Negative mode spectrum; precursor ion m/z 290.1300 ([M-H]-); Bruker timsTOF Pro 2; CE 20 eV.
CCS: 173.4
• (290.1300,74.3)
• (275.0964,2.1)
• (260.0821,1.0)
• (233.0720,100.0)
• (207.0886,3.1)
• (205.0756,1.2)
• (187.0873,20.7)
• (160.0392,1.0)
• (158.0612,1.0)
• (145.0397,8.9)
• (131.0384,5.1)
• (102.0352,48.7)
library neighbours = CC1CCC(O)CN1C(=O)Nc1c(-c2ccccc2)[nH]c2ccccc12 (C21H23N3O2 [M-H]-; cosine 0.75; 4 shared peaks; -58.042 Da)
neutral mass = 291.1372
candidate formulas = C18H17N3O (+0.4 ppm), C10H21N5O3S (+2.6 ppm), C11H22N3O4P (+8.5 ppm), C13H23FNO3P (-9.2 ppm); 20 CHNOPSFCl formulas within 10 ppm
formula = C18H17N3O
precursor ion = C18H16N3O-
fragments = 233.0720 C15H9N2O-; 187.0873 C11H11N2O-; 145.0397 C8H5N2O-; 131.0384 C8H5NO-; 102.0352 C7H4N-
smiles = N#Cc1ccccc1CNc1ccccc1C(=O)NC1CC1
